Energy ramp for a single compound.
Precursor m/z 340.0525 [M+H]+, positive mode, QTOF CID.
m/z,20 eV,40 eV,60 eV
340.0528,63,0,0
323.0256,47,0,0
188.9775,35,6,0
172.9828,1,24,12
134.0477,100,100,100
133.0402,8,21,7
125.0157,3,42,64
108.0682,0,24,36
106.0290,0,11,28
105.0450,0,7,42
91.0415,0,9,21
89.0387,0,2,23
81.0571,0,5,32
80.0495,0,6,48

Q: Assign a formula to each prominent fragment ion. 323.0256 C14H12ClN2O3S+; 188.9775 C7H6ClO2S+; 172.9828 C7H6ClOS+; 133.0402 C7H5N2O+; 125.0157 C7H6Cl+; 108.0682 C6H8N2+; 105.0450 C6H5N2+; 91.0415 C6H5N+. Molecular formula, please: C14H14ClN3O3S. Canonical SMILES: Cc1ccc(S(=O)(=O)Nc2cccc(NC(N)=O)c2)cc1Cl. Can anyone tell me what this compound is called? [3-(3-chloro-4-methylbenzenesulfonamido)phenyl]urea.
